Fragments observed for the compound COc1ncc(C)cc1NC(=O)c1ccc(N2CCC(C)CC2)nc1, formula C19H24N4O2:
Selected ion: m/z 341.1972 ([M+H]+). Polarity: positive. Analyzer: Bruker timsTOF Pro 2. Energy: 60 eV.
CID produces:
strong (>30%): 78.034 [C5H4N+] 98.097 [C6H12N+] 105.045 [C6H5N2+] 106.053 [C6H6N2+] 107.061 [C6H7N2+] 133.040 [C7H5N2O+] 133.077 [C8H9N2+] 161.108 [C10H13N2+] 165.066 [C8H9N2O2+] 175.124 [C11H15N2+] 176.131 [C11H16N2+] 203.118 [C12H15N2O+] 210.066 [C12H8N3O+]
medium (5-30%): 119.061 [C7H7N2+] 121.041 [C6H5N2O+] 132.069 [C8H8N2+] 146.084 [C9H10N2+] 147.092 [C9H11N2+] 150.044 [C7H6N2O2+] 239.093 [C13H11N4O+]
Ion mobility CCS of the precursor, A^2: 195.0
